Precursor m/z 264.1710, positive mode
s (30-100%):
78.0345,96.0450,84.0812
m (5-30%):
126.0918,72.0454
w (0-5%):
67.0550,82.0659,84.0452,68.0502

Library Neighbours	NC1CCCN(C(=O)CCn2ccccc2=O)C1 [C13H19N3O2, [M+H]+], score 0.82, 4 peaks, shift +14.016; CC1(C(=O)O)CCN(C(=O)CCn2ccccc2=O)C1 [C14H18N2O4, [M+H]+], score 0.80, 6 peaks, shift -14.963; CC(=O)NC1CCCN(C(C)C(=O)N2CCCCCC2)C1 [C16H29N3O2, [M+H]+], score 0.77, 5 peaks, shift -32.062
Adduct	[M+H]+
Neutral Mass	263.1634
Formula	C14H21N3O2
Precursor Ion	C14H22N3O2+
Fragments	126.0918 C7H12NO+; 96.0450 C5H6NO+; 84.0812 C5H10N+; 84.0452 C4H6NO+; 82.0659 C5H8N+; 78.0345 C5H4N+; 72.0454 C3H6NO+; 67.0550 C5H7+
Diagnostic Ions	84.0812 = tetrahydropyridinium (piperidine type)
Smiles	CNCCC(=O)N1CCC(Oc2ccccn2)CC1
Instrument	Bruker timsTOF Pro 2
Collision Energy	60 eV
Ccs	155.7
